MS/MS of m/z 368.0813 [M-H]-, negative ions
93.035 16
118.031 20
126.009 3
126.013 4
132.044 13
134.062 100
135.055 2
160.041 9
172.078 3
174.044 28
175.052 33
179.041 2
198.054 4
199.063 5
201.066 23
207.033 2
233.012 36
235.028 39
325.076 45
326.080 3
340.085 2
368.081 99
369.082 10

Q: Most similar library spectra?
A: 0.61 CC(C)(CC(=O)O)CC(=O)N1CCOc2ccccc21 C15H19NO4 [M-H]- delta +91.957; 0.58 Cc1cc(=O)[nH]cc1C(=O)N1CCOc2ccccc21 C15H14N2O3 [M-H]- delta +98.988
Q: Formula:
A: C19H16ClN3O3
Q: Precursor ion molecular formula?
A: C19H15ClN3O3-
Q: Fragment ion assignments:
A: 325.076 C18H14ClN2O2-; 235.028 C11H8ClN2O2-; 201.066 C11H9N2O2-; 175.052 C9H7N2O2-; 160.041 C9H6NO2-; 134.062 C8H8NO-; 132.044 C8H6NO-; 118.031 C7H4NO-
Q: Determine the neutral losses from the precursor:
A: CHNO (isocyanic acid) to 325.076
Q: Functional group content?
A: amide, lactam, benzene ring, aryl chloride
Q: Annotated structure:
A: O=C(Cc1noc2ccccc12)NC1CCN(c2ccc(Cl)cc2)C1=O
Q: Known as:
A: 2-(1,2-benzoxazol-3-yl)-N-[1-(4-chlorophenyl)-2-oxopyrrolidin-3-yl]acetamide
Q: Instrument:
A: Bruker timsTOF Pro 2
Q: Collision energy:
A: 20 eV
Q: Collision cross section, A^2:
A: 187.8
